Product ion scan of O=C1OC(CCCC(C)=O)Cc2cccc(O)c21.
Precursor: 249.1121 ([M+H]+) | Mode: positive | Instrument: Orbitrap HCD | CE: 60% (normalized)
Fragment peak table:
{"peak_list": {"43.0178": [100, "C2H3O+"],"91.0541": [10, "C7H7+"],"107.0491": [11, "C7H7O+"],"115.0543": [17, "C9H7+"],"117.0699": [22, "C9H9+"],"128.0620": [20, "C10H8+"],"129.0700": [11, "C10H9+"],"145.0650": [45, "C10H9O+"],"152.0622": 28,"157.0650": [25, "C11H9O+"],"165.0704": 11,"167.0859": [10, "C13H11+"],"171.0809": [12, "C12H11O+"],"173.0604": [10, "C11H9O2+"],"195.0809": [12, "C14H11O+"]}}
